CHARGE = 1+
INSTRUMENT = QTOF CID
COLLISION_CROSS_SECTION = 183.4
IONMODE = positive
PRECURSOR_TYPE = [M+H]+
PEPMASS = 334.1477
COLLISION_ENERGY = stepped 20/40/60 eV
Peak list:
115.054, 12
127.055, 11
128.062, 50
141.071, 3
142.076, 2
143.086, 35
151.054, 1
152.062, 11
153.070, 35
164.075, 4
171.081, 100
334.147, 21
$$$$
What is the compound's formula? C18H23NO3S. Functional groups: amide; benzene ring. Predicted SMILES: CN(CC1CCS(=O)(=O)C1)C(=O)C1CC12CCc1ccccc12.
